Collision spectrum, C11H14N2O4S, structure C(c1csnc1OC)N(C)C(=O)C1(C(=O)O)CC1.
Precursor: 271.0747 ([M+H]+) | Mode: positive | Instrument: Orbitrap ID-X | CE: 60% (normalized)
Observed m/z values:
44.0493 (56) [C2H6N+],
44.9792 (860),
52.0180 (28) [C3H2N+],
54.0336 (103) [C3H4N+],
56.0492 (80) [C3H6N+],
58.9947 (63),
59.9900 (104),
67.0414 (60) [C4H5N+],
68.9791 (39) [C3HS+],
69.9743 (45) [C2NS+],
70.9947 (789),
72.0025 (251),
73.0103 (1000),
95.0125 (38) [C5H3O2+],
98.0056 (267) [C4H4NS+],
98.9896 (900) [C4H3OS+],
99.9974 (102),
100.0212 (86) [C4H6NS+],
101.0052 (726),
128.0161 (591) [C5H6NOS+]
